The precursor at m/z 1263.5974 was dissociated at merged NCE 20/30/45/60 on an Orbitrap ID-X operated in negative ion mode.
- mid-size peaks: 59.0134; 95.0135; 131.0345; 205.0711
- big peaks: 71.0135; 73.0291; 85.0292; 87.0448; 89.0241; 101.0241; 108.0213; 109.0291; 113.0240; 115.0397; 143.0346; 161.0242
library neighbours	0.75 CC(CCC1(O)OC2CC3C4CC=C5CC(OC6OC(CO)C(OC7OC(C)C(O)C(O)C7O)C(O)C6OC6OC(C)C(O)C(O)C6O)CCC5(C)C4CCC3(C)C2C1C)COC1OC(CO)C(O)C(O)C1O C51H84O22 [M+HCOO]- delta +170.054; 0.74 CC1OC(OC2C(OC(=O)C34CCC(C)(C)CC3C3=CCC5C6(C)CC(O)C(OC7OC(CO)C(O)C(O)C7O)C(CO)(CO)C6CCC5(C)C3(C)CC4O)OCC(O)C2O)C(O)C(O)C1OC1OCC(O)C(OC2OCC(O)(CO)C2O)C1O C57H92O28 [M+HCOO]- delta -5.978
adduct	[M-H]-
formula	C60H96O28
fragments	143.0346 C6H7O4-, 113.0240 C5H5O3-, 101.0241 C4H5O3-, 87.0448 C4H7O2-, 71.0135 C3H3O2-
diagnostic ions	113.0240 = hexuronic-acid or hexose ring fragment, 59.0134 = acetate or sugar cross-ring ion
smiles	CC(=O)OC1C(OC(=O)C(C)C)C2(CO)C(CC1(C)C)C1=CCC3C4(C)CCC(OC5OC(C)C(OC6OC(C(=O)O)C(O)C(OC7OC(CO)C(O)C(O)C7OC7OC(CO)C(O)C(O)C7O)C6O)C(O)C5O)C(C)(C)C4CCC3(C)C1(C)C(O)C2O
